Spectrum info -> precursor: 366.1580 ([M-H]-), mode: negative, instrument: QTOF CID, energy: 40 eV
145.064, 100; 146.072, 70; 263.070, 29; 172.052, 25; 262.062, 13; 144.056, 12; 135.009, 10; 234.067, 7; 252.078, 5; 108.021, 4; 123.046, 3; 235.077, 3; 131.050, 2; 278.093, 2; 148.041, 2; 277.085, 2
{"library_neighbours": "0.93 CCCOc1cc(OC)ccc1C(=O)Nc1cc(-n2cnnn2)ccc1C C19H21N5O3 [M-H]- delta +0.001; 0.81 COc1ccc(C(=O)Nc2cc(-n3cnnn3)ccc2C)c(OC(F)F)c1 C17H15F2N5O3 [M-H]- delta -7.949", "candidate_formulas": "C12H27ClN7O2P (+0.1 ppm), C14H24F3N5OS (-0.2 ppm), C19H21N5O3 (+2.3 ppm), C18H25NO7 (+5.9 ppm); 54 CHNOPSFCl formulas within 10 ppm", "formula": "C19H21N5O3", "fragments": "263.070 C17H11O3-; 145.064 C10H9O-; 144.056 C8H6N3-; 123.046 C7H7O2-", "groups": "amide; methoxy; benzene ring", "name": "4-methoxy-N-[2-methyl-5-(1H-1,2,3,4-tetrazol-1-yl)phenyl]-2-(propan-2-yloxy)benzamide", "smiles": "COc1ccc(C(=O)Nc2cc(-n3cnnn3)ccc2C)c(OC(C)C)c1"}
